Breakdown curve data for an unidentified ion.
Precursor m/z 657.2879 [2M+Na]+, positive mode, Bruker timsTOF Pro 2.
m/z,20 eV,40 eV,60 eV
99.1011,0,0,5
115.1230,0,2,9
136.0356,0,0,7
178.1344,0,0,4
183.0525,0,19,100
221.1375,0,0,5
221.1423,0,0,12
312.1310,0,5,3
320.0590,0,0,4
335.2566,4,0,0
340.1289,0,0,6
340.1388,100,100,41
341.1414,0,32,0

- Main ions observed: 340.1388 C15H19N5NaO3+
- Suggest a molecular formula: C15H19N5O3
- Output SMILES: CC1CN(C(=O)c2cn(Cc3ccccn3)nn2)CC(CO)O1
